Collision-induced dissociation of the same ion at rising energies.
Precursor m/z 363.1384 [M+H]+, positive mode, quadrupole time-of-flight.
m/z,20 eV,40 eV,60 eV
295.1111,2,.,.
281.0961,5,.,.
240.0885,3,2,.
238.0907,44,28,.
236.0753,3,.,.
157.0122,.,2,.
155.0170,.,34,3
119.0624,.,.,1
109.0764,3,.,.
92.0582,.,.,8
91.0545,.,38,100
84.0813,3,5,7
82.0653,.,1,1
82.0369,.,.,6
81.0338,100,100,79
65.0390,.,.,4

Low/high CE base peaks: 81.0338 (C5H5O+) / 91.0545 (C7H7+).
Product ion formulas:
238.0907 C12H16NO2S+; 155.0170 C7H7O2S+; 91.0545 C7H7+; 81.0338 C5H5O+
Formula:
C18H22N2O4S
Best-matching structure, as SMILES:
Cc1ccc(S(=O)(=O)N2CCCCC2C(=O)NCc2ccco2)cc1
